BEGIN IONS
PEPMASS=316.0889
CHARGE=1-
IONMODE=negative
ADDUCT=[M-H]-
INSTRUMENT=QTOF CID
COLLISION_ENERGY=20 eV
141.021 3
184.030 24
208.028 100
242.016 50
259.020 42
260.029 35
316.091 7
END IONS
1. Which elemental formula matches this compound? C13H20ClN3O2S
2. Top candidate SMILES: n1[nH]c(C(=O)NCCS(=O)C(C)(C)C)c(Cl)c1C1CC1
